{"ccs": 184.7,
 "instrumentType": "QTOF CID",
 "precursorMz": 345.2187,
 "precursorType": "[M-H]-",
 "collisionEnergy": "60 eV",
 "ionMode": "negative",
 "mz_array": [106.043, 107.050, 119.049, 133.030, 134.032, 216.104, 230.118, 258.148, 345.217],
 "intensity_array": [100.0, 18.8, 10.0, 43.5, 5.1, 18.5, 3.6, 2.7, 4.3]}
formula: C20H30N2O3
smiles: c1(O)cccc(CC(=O)N2CCC(CCCN3CCOCC3)CC2)c1
